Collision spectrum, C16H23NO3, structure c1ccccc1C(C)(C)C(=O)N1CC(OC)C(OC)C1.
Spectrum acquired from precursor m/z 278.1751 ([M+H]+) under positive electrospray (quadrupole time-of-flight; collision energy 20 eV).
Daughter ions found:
ABUNDANT (>30%): 119.086 [C9H11+]
LESS ABUNDANT (5-30%): 91.055 132.103 [C6H14NO2+] 278.175 [C16H24NO3+]
LOW ABUNDANCE (<5%): 130.087 [C6H12NO2+]
